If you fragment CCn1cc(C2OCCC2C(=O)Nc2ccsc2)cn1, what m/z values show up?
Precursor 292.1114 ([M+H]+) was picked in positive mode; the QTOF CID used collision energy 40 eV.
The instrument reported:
69.0340:11[C4H5O+] 81.0451:15[C4H5N2+] 94.0657:33[C6H8N+] 97.0765:12[C5H9N2+] 98.0065:100[C4H4NS+] 100.0222:36[C4H6NS+] 109.0768:32[C6H9N2+] 119.0610:11[C7H7N2+] 121.0767:47[C7H9N2+] 126.0015:69[C5H4NOS+] 137.1079:14[C8H13N2+] 149.1082:39[C9H13N2+] 160.0222:13[C9H6NS+] 167.1189:32[C9H15N2O+] 178.0375:17 206.0750:19[C10H12N3S+]
Ion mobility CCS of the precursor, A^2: 173.6
